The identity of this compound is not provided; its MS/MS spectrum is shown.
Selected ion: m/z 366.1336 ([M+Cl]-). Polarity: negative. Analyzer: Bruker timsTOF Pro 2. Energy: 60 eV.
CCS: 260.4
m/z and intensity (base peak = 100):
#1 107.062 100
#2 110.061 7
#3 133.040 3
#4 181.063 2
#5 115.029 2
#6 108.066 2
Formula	C16H21N5O3
Smiles	Cc1noc(C(NC(=O)Nc2cnccc2C)C2CCOCC2)n1
